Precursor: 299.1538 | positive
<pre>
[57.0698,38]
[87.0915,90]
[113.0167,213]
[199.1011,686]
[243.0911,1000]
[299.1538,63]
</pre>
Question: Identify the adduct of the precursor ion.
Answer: [M+H]+
Question: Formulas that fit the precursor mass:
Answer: C13H28ClO3P (+0.2 ppm), C14H28Cl2O2 (-0.4 ppm), C13H22N4O2S (+0.6 ppm), C21H18N2 (-1.6 ppm), C10H20F2N4O4 (+4.2 ppm); 13 CHNOPSFCl formulas within 5 ppm
Question: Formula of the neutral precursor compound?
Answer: C13H22N4O2S
Question: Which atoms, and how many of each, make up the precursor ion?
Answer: C13H23N4O2S+
Question: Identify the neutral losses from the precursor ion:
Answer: C4H8 (butene) to 243.0911, C5H8O2 (a Boc group, as isobutene + CO2) to 199.1011
Question: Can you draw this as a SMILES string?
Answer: CC(C)(C)OC(=O)N1CCN(Cc2csc(N)n2)CC1
Question: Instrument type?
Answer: Orbitrap ID-X
Question: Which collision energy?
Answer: NCE 20
